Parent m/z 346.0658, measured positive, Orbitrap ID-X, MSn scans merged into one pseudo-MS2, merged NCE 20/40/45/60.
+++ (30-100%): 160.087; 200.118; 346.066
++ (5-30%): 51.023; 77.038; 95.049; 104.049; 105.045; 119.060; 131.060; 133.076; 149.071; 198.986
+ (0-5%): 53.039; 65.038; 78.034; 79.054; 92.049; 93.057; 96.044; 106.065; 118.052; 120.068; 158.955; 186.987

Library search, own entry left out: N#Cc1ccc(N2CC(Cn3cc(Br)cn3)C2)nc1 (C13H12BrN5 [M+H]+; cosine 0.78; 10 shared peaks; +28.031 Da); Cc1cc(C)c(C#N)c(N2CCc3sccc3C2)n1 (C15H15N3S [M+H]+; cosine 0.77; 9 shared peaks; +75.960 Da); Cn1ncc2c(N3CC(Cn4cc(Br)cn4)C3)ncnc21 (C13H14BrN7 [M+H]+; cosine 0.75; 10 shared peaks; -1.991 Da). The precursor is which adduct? [M+H]+. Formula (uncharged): C15H16BrN5. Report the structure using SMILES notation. C1(Cn2cc(Br)cn2)CN(c2nc(C)cc(C)c2C#N)C1.
